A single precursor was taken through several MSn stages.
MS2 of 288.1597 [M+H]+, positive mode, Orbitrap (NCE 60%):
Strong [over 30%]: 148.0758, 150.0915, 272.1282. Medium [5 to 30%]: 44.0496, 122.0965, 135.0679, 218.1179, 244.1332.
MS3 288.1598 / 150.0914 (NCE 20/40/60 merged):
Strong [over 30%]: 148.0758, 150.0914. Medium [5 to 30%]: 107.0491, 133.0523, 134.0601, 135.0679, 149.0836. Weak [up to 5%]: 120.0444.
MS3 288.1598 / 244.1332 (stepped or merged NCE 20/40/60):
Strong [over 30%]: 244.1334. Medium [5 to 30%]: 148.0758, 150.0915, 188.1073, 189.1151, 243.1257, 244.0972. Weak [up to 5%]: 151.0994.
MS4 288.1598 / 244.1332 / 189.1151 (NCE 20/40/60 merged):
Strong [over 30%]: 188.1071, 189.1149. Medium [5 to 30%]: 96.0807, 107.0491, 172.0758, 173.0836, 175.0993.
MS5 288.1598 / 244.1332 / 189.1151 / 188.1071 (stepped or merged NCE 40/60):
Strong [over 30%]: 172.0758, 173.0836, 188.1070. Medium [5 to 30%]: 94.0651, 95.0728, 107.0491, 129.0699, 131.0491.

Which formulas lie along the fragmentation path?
C17H22NO3+, minus C8H10O2 gives C9H12NO+
C17H22NO3+, minus C2H4O gives C15H18NO2+, minus C3H3O gives C12H15NO+, minus H gives C12H14NO+
FORMULA	C17H21NO3
SMILES	c1(OC)ccc(C23CCC(=O)C=C2N(C)CC3)cc1OC
NAME	D7-Mesembrenone
